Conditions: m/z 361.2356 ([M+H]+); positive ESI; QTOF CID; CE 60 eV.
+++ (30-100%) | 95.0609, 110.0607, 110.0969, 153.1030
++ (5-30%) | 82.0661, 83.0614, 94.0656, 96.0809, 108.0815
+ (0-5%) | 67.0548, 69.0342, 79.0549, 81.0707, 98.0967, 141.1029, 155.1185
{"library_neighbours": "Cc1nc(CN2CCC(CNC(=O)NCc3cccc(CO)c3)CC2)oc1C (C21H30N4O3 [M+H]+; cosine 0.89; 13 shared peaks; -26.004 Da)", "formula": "C18H28N6O2", "fragments": "153.1030 C8H13N2O+; 110.0607 C6H8NO+; 95.0609 C5H7N2+", "smiles": "Cc1nc(CN2CCC(CNC(=O)NCc3cnn(C)c3)CC2)oc1C"}
